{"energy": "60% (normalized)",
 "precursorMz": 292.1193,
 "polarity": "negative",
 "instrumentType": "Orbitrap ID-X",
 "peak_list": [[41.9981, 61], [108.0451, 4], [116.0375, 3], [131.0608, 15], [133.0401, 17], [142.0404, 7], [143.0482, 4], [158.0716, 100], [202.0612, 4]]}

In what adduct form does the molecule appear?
[M-H]-
What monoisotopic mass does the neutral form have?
293.1277
Determine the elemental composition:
C16H15N5O
What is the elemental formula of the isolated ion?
C16H14N5O-
MS2 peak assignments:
158.0716 C9H8N3-; 133.0401 C7H5N2O-; 41.9981 CNO-
Anything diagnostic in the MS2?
41.9981 = cyanate
Please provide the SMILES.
Cc1cc(NC(=O)c2cncc(-c3cnn(C)c3)c2)ccn1
